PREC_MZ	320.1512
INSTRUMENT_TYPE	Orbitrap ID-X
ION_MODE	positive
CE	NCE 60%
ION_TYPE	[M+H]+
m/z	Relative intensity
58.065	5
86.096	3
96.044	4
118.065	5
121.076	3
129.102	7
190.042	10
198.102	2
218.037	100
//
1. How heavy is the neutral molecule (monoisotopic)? 319.1451
2. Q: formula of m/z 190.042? C11H9ClN+
3. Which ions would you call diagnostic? 58.065 = dimethyliminium
4. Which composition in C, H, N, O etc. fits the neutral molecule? C17H22ClN3O
5. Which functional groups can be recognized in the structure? amide; tertiary amine; benzene ring; aryl chloride
6. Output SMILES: CN(C)CCCNC(=O)c1cc(-c2ccc(Cl)cc2)cn1C
